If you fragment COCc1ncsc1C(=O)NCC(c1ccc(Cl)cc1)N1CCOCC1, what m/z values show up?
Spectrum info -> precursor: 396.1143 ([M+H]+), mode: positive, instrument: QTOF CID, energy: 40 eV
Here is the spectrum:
88.076,"43" C4H10NO+|125.016,"1000" C7H6Cl+|126.001,"281" C5H4NOS+|137.017,"35" C6H5N2S+|138.002,"37" C6H4NOS+|156.012,"421" C6H6NO2S+|165.012,"335" C7H5N2OS+|207.002,"36"|234.015,"53"|242.051,"23"|247.994,"59" C12H7ClNOS+|250.008,"23" C12H9ClNOS+|277.021,"309" C13H10ClN2OS+
CCS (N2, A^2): 192.1
